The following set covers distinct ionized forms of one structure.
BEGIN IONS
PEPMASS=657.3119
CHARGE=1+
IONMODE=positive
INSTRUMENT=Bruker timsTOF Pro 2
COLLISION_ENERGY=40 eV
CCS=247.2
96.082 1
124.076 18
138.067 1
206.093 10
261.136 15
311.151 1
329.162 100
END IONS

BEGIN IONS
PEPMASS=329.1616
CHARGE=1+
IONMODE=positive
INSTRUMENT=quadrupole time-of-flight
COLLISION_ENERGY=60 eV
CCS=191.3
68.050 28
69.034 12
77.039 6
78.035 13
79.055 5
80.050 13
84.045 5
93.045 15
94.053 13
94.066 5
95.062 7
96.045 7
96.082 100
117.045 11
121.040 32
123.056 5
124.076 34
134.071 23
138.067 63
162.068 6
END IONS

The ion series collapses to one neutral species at 328.1523 from 657.3119 as [2M+H]+, 328.1543 from 329.1616 as [M+H]+.
formula	C17H20N4O3
fragments	from the [2M+H]+ precursor, 329.162 C17H21N4O3+, 261.136 C13H17N4O2+, 206.093 C10H12N3O2+, 124.076 C7H10NO+
smiles	C1CC1C(=O)Nc1cc(C(=O)NC2CC(=O)N(C3CC3)C2)ccn1
